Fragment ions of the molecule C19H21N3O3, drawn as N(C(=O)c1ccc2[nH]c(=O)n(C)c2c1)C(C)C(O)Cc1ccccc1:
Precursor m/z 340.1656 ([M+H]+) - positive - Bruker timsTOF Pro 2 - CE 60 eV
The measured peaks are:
65.039 3
91.055 11 C7H7+
92.050 21
116.062 2 C9H8+
119.061 63 C7H7N2+
131.086 2 C10H11+
147.056 100 C8H7N2O+
175.051 22 C9H7N2O2+
Ion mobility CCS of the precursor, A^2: 186.5
